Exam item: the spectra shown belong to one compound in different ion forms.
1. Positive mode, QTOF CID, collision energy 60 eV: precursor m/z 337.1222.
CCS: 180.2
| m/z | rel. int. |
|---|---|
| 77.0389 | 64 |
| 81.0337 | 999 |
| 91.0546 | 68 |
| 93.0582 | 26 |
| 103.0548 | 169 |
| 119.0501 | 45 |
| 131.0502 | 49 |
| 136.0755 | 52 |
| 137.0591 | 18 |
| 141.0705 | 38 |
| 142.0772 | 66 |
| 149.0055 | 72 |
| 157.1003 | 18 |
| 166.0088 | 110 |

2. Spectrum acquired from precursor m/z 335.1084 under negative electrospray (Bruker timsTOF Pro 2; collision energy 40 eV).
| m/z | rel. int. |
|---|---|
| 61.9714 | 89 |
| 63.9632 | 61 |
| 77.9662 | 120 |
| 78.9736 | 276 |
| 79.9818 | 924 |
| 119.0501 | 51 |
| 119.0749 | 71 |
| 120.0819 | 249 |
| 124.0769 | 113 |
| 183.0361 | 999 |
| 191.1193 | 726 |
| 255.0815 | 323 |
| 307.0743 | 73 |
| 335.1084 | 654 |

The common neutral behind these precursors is 336.1149 from 337.1222 as [M+H]+; 336.1157 from 335.1084 as [M-H]-.
- Anyone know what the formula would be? C16H20N2O4S
- Which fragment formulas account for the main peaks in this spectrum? from the [M+H]+ precursor, 166.0088 C8H6O2S+, 149.0055 C8H5OS+, 103.0548 C8H7+, 81.0337 C5H5O+, 77.0389 C6H5+
- Give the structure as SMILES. c1(S(N)(=O)=O)cc(C(=O)N(CC)Cc2ccoc2)cc(C)c1C
- What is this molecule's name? N-ethyl-N-[(furan-3-yl)methyl]-3,4-dimethyl-5-sulfamoylbenzamide
